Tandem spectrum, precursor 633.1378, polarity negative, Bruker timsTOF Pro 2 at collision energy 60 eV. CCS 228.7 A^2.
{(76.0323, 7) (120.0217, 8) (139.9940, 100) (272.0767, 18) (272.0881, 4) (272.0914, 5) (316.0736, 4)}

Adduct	[2M-H]-
Neutral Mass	317.0722
Formula	C16H15NO4S
Smiles	CC1CN(S(=O)(=O)c2ccc(C(=O)O)cc2)c2ccccc21
Name	4-[(3-methyl-2,3-dihydro-1H-indol-1-yl)sulfonyl]benzoic acid
